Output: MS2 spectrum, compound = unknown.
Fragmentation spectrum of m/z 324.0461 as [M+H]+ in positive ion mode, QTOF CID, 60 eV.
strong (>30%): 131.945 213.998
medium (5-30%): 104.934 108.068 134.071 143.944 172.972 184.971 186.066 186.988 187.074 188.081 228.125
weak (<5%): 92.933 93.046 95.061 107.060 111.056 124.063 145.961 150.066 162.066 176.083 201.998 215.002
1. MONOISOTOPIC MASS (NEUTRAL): 323.0382
2. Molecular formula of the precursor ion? C12H15BrN5O+
3. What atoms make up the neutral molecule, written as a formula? C12H14BrN5O
4. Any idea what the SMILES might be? Cc1cc(=O)[nH]c(CNc2nc(C)nc(C)c2Br)n1
